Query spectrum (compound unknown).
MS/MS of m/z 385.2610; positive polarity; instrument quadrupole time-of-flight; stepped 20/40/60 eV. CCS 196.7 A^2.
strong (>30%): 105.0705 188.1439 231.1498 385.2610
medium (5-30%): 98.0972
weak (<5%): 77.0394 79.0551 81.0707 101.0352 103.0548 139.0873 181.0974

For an [M+H]+ ion, the uncharged species has mass 385.2610 - 1.0073 = 384.2537 Da.
We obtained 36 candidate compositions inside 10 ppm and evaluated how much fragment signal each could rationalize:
C15H32N10S +1.3 ppm, 96%
C22H32N4O2 +3.1 ppm, 100%
C17H30F2N8 -6.3 ppm, 94%
C15H29FN10O +7.1 ppm, 98%
Fragment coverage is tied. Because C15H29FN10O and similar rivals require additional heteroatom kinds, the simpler C22H32N4O2 is chosen (+3.1 ppm; RDBE 9).
Which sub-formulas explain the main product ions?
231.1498 C14H19N2O+, loss of C8H14N2O
188.1439 C13H18N+, loss of C9H15N3O2
139.0873 C7H11N2O+, loss of C15H22N2O
105.0705 C8H9+, loss of C14H24N4O2
103.0548 C8H7+, loss of C14H26N4O2
98.0972 C6H12N+, loss of C16H21N3O2
81.0707 C6H9+, loss of C16H24N4O2
79.0551 C6H7+, loss of C16H26N4O2
77.0394 C6H5+, loss of C16H28N4O2; phenyl
Substructures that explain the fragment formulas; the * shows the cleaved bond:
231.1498 *C(=O)NC1CCN(CCc2ccccc2)CC1
188.1439 *C1CCN(CCc2ccccc2)CC1
139.0873 *CN1CCC(NC(*)=O)CC1
105.0705 *CCc1ccccc1
These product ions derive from O=C1CN(C(=O)NC2CCN(CCc3ccccc3)CC2)C2CCCCC2N1, molecular formula C22H32N4O2.
